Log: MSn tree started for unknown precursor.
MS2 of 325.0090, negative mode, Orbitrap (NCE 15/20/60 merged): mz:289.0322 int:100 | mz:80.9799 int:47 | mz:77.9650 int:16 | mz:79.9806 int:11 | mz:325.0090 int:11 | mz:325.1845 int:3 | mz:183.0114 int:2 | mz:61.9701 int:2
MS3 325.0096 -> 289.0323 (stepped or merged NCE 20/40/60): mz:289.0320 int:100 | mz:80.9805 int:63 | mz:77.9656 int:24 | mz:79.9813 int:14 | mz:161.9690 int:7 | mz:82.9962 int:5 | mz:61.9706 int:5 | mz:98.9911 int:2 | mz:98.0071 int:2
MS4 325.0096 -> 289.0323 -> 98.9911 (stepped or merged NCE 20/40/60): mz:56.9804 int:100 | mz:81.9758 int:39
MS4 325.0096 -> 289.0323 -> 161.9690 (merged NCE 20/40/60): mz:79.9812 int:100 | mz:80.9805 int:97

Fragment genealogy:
C10H14ClN2O4S2- -(ClH)-> C10H13N2O4S2- -(C6H9NO2)-> C4H4NO2S2-
Determine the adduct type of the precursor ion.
[M+Cl]-
Elemental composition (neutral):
C10H14N2O4S2
Structure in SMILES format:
CC1(NC(=O)c2csc(S(N)(=O)=O)c2)CCOC1
